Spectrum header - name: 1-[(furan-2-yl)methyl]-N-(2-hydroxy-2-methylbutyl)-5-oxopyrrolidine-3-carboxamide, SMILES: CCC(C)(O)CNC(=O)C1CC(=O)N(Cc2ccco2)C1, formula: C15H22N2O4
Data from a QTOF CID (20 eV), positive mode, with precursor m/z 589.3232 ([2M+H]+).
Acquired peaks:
227.1394 / 11, 277.1530 / 24, 295.1661 / 100
Ion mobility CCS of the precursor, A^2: 237.8
